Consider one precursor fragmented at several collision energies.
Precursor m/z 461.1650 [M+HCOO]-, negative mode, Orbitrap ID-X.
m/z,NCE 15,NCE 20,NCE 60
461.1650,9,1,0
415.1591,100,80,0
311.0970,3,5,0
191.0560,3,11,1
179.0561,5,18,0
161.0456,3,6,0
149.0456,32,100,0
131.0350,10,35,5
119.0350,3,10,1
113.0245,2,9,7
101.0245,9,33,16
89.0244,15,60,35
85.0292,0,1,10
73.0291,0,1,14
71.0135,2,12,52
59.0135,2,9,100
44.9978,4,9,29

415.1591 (C19H27O10-) is most intense at low collision energy but is overtaken by 59.0135 (C2H3O2-) at high collision energy.
Q: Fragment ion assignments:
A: 415.1591 C19H27O10-; 191.0560 C7H11O6-; 179.0561 C6H11O6-; 149.0456 C5H9O5-; 131.0350 C5H7O4-; 101.0245 C4H5O3-; 89.0244 C3H5O3-; 85.0292 C4H5O2-
Q: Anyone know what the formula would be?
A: C19H28O10
Q: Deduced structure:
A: OCC1OC(OCCc2ccccc2)C(OC2OCC(O)C(O)C2O)C(O)C1O
